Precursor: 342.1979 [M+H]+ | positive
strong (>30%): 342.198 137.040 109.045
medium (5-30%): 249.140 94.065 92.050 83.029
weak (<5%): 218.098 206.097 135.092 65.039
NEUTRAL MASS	341.1903
CANDIDATE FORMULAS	C20H24FN3O (+0.8 ppm), C10H22F3N9O (+2.0 ppm), C12H31N5O2S2 (-3.8 ppm), C12H23N9O3 (-5.2 ppm), C17H28FN3OS (-9.1 ppm); 29 CHNOPSFCl formulas within 10 ppm
FORMULA	C20H24FN3O
FRAGMENTS	249.140 C14H18FN2O+; 137.040 C8H6FO+; 109.045 C7H6F+; 94.065 C6H8N+; 92.050 C6H6N+
DIAGNOSTIC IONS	109.045 = fluorobenzyl
SMILES	Cc1cc(F)ccc1C(=O)N1CCC(CN(C)Cc2cccnc2)C1
INSTRUMENT	Bruker timsTOF Pro 2
COLLISION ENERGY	20/40/60 eV combined
CCS	177.3
